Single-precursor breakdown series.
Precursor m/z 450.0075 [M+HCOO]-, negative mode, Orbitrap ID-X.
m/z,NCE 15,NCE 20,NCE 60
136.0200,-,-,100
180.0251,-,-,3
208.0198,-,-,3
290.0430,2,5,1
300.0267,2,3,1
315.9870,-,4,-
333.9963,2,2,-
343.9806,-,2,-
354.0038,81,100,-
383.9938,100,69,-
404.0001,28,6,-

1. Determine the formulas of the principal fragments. 136.0200 C7H3FNO-
2. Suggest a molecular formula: C16H8F5NO4S
3. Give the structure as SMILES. N#Cc1cc(F)cc(Oc2ccc3c(c2C(F)F)C(O)C(F)(F)S3(=O)=O)c1
4. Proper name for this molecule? HIF-2alpha-IN-1
